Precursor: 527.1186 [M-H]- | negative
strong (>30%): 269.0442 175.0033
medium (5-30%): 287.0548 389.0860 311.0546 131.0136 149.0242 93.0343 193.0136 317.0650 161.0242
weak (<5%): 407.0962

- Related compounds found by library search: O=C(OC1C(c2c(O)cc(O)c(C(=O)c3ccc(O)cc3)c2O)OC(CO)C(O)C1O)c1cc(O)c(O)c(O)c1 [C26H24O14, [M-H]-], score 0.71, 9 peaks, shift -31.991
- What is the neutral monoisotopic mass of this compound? 528.1268
- Which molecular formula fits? C26H24O12
- Precursor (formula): C26H23O12-
- Fragment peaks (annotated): 389.0860 C19H17O9-, 311.0546 C17H11O6-, 287.0548 C15H11O6-, 269.0442 C15H9O5-, 131.0136 C8H3O2-
- Which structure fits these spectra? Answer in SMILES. O=C(OC1C(c2c(O)cc(O)c(C(=O)c3ccc(O)cc3)c2O)OC(CO)C(O)C1O)c1ccc(O)cc1
- What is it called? 3-[2-O-(4-Hydroxybenzoyl)-beta-D-glucopyranosyl]-2,4,4',6-tetrahydroxybenzophenone
- Instrument: Orbitrap ID-X
- Which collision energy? merged NCE 15/20/30/60
